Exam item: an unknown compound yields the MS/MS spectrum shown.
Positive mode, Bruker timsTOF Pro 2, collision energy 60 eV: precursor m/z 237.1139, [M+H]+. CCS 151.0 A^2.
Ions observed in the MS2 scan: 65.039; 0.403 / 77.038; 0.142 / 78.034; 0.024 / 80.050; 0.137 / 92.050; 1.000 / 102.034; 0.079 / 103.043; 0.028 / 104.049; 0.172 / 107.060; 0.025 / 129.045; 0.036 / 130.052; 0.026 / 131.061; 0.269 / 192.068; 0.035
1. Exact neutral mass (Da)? 236.1062
2. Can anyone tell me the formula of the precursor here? C14H13N4+
3. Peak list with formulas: 131.061 C8H7N2+; 129.045 C8H5N2+; 92.050 C6H6N+; 80.050 C5H6N+; 77.038 C6H5+
4. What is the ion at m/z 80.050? C5H6N+
5. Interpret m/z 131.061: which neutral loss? C6H6N2
6. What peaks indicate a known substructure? 77.038 = phenyl
7. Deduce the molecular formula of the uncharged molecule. C14H12N4
8. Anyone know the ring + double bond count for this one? 11
9. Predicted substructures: aniline nitrogen, benzene ring, pyridine, pyrimidine
10. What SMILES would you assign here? c1ccc(CNc2ncnc3ccccc23)nc1
